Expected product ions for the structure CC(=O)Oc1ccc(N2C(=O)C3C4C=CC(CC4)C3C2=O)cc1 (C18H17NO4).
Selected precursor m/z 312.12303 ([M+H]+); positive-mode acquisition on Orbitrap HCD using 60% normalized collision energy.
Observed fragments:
79.05383 21
91.05392 8
107.08521 15
119.04878 12
148.03900 11
162.05473 34
190.04982 100
